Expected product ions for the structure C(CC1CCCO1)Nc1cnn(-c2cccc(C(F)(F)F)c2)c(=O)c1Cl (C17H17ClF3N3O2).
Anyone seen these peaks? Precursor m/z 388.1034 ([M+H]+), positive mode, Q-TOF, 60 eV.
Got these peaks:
145.0266 | 100.0 / 282.0248 | 91.2 / 160.0375 | 49.8 / 140.0313 | 34.1 / 302.0303 | 32.4 / 270.0240 | 22.9 / 173.0338 | 15.9 / 172.0381 | 10.5 / 79.0546 | 9.0 / 164.0427 | 8.2 / 81.0701 | 8.0 / 179.0547 | 7.8 / 126.0283 | 7.8 / 262.0172 | 7.5
Ion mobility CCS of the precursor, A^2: 188.2
